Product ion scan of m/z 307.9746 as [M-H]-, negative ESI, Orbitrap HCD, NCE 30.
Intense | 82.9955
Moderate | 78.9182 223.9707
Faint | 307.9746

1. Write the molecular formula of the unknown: C13H12BrNOS
2. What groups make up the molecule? amide, benzene ring, thiophene, aryl bromide
3. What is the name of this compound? N-[1-(4-bromophenyl)ethyl]thiophene-2-carboxamide
4. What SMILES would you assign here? CC(NC(=O)c1cccs1)c1ccc(Br)cc1
